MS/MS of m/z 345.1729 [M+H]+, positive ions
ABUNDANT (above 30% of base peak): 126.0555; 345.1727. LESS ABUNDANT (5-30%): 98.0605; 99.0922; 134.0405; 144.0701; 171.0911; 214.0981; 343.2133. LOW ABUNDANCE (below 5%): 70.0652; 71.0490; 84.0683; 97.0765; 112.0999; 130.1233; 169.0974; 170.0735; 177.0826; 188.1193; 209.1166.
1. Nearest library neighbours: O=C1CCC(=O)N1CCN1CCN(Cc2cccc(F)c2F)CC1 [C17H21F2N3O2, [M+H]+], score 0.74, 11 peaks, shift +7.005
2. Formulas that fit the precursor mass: C18H21FN4O2 (+2.2 ppm), C11H29N4O4PS (+2.6 ppm), C13H27F2N2O4P (-5.9 ppm); 54 CHNOPSFCl formulas within 10 ppm
3. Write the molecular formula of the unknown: C18H21FN4O2
4. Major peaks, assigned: 171.0911 C11H11N2+; 126.0555 C6H8NO2+; 99.0922 C5H11N2+
5. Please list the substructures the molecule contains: imide; tertiary amine; nitrile; benzene ring; piperazine; aryl fluoride
6. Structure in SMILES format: N#Cc1ccc(F)cc1CN1CCN(CCN2C(=O)CCC2=O)CC1
7. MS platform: Bruker timsTOF Pro 2
8. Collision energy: stepped 20/40/60 eV
9. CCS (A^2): 183.1
